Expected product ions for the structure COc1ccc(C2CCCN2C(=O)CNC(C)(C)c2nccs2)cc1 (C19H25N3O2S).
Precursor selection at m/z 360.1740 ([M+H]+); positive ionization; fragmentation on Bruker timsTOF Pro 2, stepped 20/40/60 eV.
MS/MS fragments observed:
Tall (30-100%): m/z 126.0382 [C6H8NS+] 161.0971 [C11H13O+] 275.1765 [C16H23N2O2+]
Medium (5-30%): m/z 127.0876 [C6H11N2O+] 146.0740 235.1446 [C13H19N2O2+]
Short (0-5%): m/z 91.0554 [C7H7+] 121.0656 [C8H9O+]
Ion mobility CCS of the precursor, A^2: 183.3
